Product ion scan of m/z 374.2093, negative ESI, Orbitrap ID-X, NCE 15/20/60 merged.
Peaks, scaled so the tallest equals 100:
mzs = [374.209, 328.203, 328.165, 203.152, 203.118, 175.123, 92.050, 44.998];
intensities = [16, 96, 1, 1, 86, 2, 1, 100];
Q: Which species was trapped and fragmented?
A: [M+HCOO]-
Q: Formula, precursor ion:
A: C20H28N3O4-
Q: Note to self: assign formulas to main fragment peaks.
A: 328.203 C19H26N3O2-; 203.118 C12H15N2O-
Q: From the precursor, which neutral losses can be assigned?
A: CH2O2 (formic acid from the adduct) to 328.203
Q: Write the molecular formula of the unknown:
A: C19H27N3O2
Q: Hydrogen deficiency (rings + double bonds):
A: 8
Q: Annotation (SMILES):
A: O=C(Nc1cccc(C(=O)N2CCCCC2)c1)NC1CCCCC1
